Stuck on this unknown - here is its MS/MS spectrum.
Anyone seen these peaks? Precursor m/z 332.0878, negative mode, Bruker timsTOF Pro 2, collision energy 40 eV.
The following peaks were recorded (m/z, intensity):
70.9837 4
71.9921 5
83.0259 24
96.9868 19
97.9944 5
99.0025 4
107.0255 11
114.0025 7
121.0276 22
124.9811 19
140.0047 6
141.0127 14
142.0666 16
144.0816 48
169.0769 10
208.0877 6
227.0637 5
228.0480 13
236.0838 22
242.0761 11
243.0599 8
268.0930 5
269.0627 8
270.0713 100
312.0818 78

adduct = [M-H]-
neutral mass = 333.0947
formula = C16H16FN3O2S
smiles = n1c(C(=O)N2CCC(F)(c3ccccc3)C2)csc1NC(C)=O
